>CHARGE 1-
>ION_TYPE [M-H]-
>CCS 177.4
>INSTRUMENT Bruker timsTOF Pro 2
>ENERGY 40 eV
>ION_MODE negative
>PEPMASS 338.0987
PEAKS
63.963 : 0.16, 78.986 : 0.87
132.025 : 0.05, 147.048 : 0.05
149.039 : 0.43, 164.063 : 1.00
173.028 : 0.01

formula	C15H18FN3O3S
smiles	Cn1c(NC(=O)CC2(CS(C)(=O)=O)CC2)nc2cc(F)ccc21
name	N-(5-fluoro-1-methyl-1H-1,3-benzodiazol-2-yl)-2-[1-(methanesulfonylmethyl)cyclopropyl]acetamide
